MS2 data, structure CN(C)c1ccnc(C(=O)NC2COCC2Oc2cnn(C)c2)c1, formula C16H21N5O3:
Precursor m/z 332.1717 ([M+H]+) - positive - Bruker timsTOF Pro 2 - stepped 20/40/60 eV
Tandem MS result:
strong (>30%): 121.0768 149.1079 332.1729
medium (5-30%): 106.0533
weak (<5%): 79.0426 94.0658 136.1001 139.0873 148.0879 149.0717 161.1077 162.1132 166.0984 176.1190 204.1142 314.1622
Collision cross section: 177.8
